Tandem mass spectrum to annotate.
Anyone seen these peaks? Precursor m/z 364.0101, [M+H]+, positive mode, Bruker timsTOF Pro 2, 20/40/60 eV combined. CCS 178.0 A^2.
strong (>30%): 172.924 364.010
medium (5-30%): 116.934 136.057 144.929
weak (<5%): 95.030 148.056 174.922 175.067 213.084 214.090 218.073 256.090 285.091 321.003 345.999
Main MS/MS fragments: 172.924 C5H2BrO2+; 116.934 C3H2Br+. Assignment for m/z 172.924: C5H2BrO2+. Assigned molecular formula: C15H11BrFN3O2. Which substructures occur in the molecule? amide, benzene ring, furan, pyrazole, aryl fluoride, aryl bromide. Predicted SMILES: c1(F)ccccc1-n1ncc(NC(=O)c2coc(Br)c2)c1C.
